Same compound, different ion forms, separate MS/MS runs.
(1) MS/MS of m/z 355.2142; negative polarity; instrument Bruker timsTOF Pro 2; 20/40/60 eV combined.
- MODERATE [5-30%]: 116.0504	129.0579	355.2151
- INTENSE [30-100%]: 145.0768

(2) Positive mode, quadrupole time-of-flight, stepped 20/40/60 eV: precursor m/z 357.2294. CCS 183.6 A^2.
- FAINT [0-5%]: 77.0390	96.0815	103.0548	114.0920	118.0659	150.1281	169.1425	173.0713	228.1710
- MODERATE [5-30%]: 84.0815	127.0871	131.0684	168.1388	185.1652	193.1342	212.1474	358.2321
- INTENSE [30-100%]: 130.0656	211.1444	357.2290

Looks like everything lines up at 356.2215 from 355.2142 as [M-H]-; 356.2221 from 357.2294 as [M+H]+ neutral.
What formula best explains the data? C20H28N4O2
What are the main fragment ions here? from the [M+H]+ precursor, 211.1444 C11H19N2O2+, 193.1342 C11H17N2O+, 185.1652 C10H21N2O+, 168.1388 C10H18NO+, 130.0656 C9H8N+
Elucidated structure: C1(NC(=O)NCc2cc3ccccc3[nH]2)CCN(C2CCCC2O)CC1
